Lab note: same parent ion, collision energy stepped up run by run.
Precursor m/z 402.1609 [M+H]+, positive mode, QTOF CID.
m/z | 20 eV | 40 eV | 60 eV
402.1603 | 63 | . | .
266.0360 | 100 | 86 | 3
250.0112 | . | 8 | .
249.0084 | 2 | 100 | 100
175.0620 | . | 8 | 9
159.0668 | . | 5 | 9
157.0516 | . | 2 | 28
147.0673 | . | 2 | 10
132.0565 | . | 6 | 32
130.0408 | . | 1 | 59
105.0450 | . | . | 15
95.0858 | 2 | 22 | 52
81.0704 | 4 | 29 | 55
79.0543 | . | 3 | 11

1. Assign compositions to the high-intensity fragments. 249.0084 C9H5N4O3S+, 157.0516 C8H5N4+, 95.0858 C7H11+, 81.0704 C6H9+, 79.0543 C6H7+
2. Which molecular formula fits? C19H23N5O3S
3. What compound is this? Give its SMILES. O=C(NC1CCCCC12CCCC2)c1ccc2c(c1)S(=O)(=O)Nc1ncnn1-2
